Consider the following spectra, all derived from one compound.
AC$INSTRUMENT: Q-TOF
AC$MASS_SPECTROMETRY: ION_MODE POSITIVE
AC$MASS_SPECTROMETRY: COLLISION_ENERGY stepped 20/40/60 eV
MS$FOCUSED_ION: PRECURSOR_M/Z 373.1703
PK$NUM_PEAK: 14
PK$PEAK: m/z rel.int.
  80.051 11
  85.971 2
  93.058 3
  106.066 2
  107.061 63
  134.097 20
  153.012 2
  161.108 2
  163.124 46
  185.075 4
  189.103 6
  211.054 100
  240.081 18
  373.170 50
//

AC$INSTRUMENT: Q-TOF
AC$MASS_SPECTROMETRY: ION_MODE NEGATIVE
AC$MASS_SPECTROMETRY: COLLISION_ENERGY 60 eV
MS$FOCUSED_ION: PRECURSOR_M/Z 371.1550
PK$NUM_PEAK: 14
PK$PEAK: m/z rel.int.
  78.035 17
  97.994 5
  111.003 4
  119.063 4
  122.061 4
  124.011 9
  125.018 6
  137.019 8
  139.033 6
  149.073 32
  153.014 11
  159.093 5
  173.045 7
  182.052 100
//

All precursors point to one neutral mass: 372.1630 from 373.1703 as [M+H]+, 372.1623 from 371.1550 as [M-H]-.
{"formula": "C19H24N4O2S", "fragments": "from the [M-H]- precursor, 182.052 C8H10N2OS-, 153.014 C6H5N2OS-, 149.073 C8H9N2O-, 124.011 C5H4N2S-, 78.035 C5H4N-", "smiles": "CC1(C)CN(C(=O)Nc2ncc(C3CCOCC3)s2)C1c1ccncc1"}
